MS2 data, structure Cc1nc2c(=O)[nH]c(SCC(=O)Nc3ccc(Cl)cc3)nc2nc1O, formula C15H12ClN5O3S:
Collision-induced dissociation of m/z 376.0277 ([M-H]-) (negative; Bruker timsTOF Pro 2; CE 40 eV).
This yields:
SHORT (below 5%): 150.031 249.009 [C9H5N4O3S-] 193.036 134.036. MEDIUM (5-30%): 209.014 [C7H5N4O2S-] 223.029 [C8H7N4O2S-] 221.013 [C8H5N4O2S-]. TALL (above 30% of base peak): 302.045 151.007 177.042 [C7H5N4O2-].
CCS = 184.9
